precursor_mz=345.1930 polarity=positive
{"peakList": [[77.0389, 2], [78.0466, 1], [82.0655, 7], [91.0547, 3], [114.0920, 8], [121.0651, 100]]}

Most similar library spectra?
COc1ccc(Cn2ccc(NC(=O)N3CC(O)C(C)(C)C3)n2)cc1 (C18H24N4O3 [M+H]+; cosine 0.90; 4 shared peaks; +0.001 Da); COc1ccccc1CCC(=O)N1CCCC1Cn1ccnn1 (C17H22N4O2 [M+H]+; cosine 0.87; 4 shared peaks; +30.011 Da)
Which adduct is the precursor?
[M+H]+
Which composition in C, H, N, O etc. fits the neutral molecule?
C18H24N4O3
Predicted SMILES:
COc1ccc(Cn2ccc(NC(=O)C3CC(OC)CN3C)n2)cc1
Q: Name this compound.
(2S,4S)-4-methoxy-N-{1-[(4-methoxyphenyl)methyl]-1H-pyrazol-3-yl}-1-methylpyrrolidine-2-carboxamide
Instrument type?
Bruker timsTOF Pro 2
Collision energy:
40 eV
CCS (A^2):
176.5
